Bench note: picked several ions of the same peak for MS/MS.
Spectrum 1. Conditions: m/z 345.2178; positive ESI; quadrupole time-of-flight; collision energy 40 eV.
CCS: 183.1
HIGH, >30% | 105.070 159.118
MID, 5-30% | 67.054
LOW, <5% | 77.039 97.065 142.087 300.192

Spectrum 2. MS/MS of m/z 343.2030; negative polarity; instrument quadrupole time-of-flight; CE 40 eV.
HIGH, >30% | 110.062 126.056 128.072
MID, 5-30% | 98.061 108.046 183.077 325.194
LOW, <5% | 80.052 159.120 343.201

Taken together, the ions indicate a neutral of 344.2105 from 345.2178 as [M+H]+; 344.2103 from 343.2030 as [M-H]-.
MolecularFormula:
C20H28N2O3
Fragment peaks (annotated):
from the [M+H]+ precursor, 159.118 C12H15+; 105.070 C8H9+; 97.065 C6H9O+; 67.054 C5H7+
Elucidated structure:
O1CCC(CNC(=O)C2(c3cccc(C)c3)CCCC2)(C(N)=O)CC1
